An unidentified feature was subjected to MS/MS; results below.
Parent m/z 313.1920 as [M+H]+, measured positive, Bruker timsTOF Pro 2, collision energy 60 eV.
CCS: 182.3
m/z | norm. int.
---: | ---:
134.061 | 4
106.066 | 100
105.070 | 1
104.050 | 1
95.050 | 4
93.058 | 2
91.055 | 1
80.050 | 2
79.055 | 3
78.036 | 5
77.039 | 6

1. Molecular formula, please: C19H24N2O2
2. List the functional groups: amide, pyridine, piperidine, furan
3. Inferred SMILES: Cc1ccc(C2CC(C)CCN2C(=O)CCc2ccncc2)o1
